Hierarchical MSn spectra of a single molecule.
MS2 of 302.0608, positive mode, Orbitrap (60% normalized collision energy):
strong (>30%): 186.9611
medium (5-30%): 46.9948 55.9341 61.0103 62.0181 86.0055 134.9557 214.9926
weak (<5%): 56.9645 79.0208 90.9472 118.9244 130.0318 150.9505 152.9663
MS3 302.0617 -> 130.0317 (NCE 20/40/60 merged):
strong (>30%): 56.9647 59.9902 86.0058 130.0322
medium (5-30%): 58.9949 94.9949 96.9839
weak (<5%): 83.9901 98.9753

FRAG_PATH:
C13H17ClNO3S+ -(C8H9ClO2)-> C5H8NOS+
Q: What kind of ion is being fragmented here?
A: [M+H]+
Q: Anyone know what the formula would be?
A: C13H16ClNO3S
Q: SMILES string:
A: CCOc1cc(C(=S)N2CCOCC2)cc(Cl)c1O
Q: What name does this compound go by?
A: 2-chloro-6-ethoxy-4-(4-morpholinylcarbothioyl)phenol
